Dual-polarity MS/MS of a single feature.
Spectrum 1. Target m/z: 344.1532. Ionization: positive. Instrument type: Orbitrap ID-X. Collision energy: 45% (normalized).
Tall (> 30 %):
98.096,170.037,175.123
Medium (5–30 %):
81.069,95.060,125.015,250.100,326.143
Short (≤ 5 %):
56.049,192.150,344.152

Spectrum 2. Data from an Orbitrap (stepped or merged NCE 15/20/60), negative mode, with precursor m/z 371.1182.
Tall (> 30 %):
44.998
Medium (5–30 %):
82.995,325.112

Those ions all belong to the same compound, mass 326.1194 from 344.1532 as [M+NH4]+, 326.1200 from 371.1182 as [M+HCOO]-.
Formula:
C17H18N4OS
Peak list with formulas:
from the [M+HCOO]- precursor, 325.112 C17H17N4OS-, 82.995 C4H3S-
Putative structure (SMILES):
N#Cc1cccnc1N1CCC(CNC(=O)c2cccs2)CC1
